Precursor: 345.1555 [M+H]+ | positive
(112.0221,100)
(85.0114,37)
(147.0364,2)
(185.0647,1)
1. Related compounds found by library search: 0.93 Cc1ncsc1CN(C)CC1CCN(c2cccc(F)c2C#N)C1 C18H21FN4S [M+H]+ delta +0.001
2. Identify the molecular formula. C18H21FN4S
3. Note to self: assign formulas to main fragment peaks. 112.0221 C5H6NS+
4. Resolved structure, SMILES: CN(Cc1scnc1C)CC1CCN(c2ccc(F)cc2C#N)C1
5. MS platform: Bruker timsTOF Pro 2
6. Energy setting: 60 eV
7. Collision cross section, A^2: 176.2
